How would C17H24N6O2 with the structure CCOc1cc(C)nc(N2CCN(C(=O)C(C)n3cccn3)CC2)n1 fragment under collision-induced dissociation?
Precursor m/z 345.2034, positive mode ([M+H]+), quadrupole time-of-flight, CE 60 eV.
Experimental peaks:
strong (>30%): 95.0607 152.0823 178.0980
medium (5-30%): 84.0451 108.0560 109.0401 126.0665 138.0671 150.0664 176.0824
weak (<5%): 68.0501 69.0453 110.0605 164.0825 193.1093
